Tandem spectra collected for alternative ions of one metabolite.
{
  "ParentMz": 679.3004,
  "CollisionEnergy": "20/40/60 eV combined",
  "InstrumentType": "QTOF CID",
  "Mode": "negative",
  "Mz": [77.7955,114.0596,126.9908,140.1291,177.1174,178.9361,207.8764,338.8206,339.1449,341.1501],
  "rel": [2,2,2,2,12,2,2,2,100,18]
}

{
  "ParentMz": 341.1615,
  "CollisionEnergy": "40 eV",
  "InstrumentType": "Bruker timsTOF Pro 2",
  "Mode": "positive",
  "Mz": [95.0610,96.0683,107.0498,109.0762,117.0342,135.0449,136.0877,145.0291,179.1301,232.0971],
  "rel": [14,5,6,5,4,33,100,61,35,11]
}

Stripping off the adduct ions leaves 340.1538 from 679.3004 as [2M-H]-; 340.1542 from 341.1615 as [M+H]+.
1. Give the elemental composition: C18H20N4O3
2. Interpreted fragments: from the [2M-H]- precursor, 339.1449 C18H19N4O3-
3. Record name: 4-{2-[4-(3-methylpyrazin-2-yl)piperazin-1-yl]-2-oxoethyl}benzoic acid
4. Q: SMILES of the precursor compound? Cc1nccnc1N1CCN(C(=O)Cc2ccc(C(=O)O)cc2)CC1
